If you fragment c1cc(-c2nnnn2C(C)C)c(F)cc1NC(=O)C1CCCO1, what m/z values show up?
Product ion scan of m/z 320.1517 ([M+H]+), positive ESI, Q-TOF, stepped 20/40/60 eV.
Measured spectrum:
mz = [71.0494,90.0343,111.0486,117.0455,136.0460,137.0517,138.0491,152.0624,162.0470,180.0685,235.0881,250.1023,278.1053,320.1521]
relInt = [15,3,2,8,2,46,6,9,2,13,46,3,100,20]
ann = ["C4H7O+","C6H4N+","C6H6FN+","","","","","","","C7H7FN5+","","","C12H13FN5O2+","C15H19FN5O2+"]
